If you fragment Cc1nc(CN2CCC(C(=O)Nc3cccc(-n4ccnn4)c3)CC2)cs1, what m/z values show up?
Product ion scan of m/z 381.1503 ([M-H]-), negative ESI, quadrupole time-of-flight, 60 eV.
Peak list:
90.036 3
91.043 8
92.051 3
114.034 3
129.045 5
130.053 38
131.061 100
143.061 3
154.066 3
155.075 5
156.082 5
157.041 63
170.050 3
183.056 3
185.073 11
202.111 7
240.113 4
242.130 18
CCS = 205.2
